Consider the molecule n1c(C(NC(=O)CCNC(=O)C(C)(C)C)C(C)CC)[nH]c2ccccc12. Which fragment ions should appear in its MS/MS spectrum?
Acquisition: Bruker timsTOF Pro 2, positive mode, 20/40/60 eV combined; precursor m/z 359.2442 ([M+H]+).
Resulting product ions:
M/Z | Height | ion
:-: | :-: | :-:
359.2452 | 1.00 | C20H31N4O2+
258.1603 | 0.06 | C15H20N3O+
204.1500 | 0.13 | C12H18N3+
187.1235 | 0.84 | C12H15N2+
172.0999 | 0.06 | C11H12N2+
156.1023 | 0.10 | C8H14NO2+
146.0821 | 0.04 | 
145.0766 | 0.07 | C9H9N2+
132.0686 | 0.21 | C8H8N2+
131.0609 | 0.22 | C8H7N2+
119.0609 | 0.09 | C7H7N2+
114.0917 | 0.04 | C6H12NO+
